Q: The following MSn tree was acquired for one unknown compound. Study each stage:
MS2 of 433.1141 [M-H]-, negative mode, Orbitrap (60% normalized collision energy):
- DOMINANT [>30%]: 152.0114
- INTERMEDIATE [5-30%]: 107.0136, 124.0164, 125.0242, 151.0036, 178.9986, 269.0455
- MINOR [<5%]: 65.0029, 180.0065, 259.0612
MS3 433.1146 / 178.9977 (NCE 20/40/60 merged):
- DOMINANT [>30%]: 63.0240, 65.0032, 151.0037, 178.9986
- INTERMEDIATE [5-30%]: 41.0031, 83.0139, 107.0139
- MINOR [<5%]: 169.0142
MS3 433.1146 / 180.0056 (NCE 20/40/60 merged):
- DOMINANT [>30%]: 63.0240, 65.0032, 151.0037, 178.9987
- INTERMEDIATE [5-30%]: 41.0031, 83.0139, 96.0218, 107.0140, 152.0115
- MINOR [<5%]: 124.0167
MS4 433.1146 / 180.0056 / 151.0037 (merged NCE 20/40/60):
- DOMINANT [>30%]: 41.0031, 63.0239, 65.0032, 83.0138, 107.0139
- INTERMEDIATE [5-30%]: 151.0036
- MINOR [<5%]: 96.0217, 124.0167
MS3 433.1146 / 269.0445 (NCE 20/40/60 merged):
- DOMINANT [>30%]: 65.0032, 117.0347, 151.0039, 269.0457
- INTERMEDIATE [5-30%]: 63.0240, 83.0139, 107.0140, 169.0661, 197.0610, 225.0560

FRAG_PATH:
C21H21O10-, minus C13H18O5 gives C8H3O5-
C21H21O10-, minus C13H17O5 gives C8H4O5-, minus CHO gives C7H3O4-
C21H21O10-, minus C6H12O5 gives C15H9O5-
Identify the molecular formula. C21H22O10. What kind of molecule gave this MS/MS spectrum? Flavonoid glycosides. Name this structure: Engeletin. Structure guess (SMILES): CC1OC(OC2C(=O)c3c(O)cc(O)cc3OC2c2ccc(O)cc2)C(O)C(O)C1O. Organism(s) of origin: Vitis vinifera, Smilax glabra and 3 more.
